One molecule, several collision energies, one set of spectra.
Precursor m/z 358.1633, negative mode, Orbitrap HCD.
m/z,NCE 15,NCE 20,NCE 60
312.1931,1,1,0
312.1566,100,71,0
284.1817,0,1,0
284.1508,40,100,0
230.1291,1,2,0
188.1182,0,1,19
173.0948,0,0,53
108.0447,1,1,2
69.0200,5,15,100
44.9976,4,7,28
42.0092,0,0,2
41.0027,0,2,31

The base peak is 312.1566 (C15H18N7O-) when the collision energy is low and 69.0200 (CHN4-) when it is high.
Precursor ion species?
[M+HCOO]-
Formula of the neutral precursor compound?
C15H19N7O
Write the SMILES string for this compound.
n1c(C(C)C)n(C)c2ccc(NC(=O)CCn3cnnn3)cc12
